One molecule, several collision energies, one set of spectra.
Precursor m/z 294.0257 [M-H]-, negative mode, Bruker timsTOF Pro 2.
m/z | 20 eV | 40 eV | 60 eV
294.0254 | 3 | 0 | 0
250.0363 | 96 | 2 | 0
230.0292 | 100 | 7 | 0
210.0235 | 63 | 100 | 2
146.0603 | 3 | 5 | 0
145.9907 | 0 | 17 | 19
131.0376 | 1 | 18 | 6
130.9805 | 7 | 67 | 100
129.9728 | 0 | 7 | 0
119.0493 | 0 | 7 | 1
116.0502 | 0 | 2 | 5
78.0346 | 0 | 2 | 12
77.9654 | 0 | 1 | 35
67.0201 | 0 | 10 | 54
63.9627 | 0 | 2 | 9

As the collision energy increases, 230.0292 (C9H9FNO3S-) gives way to 130.9805 (C4H3O3S-) as the dominant ion.
Question: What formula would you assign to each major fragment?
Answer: 250.0363 C9H10F2NO3S-, 230.0292 C9H9FNO3S-, 210.0235 C9H8NO3S-, 130.9805 C4H3O3S-, 77.9654 NO2S-
Question: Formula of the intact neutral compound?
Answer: C10H11F2NO5S
Question: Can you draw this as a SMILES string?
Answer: O=C(O)C1CN(S(=O)(=O)c2ccoc2)CCC1(F)F
